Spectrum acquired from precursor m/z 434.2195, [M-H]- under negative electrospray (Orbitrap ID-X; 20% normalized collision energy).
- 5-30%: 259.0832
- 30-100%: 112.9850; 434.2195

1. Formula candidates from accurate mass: C24H29N5O3 (-0.6 ppm), C21H38FNO3S2 (-2.2 ppm), C21H35F2NO4S (+3.0 ppm), C21H36ClF2N3S (-4.3 ppm), C17H34N5O6P (+4.8 ppm); 45 CHNOPSFCl formulas within 5 ppm
2. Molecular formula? C24H29N5O3
3. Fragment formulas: 259.0832 C12H11N4O3-
4. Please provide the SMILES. N1(C(=O)CCC(=O)Nc2ccc3c(n2)n(C)c(=O)n3C)CCC(C)(c2ccccc2)CC1
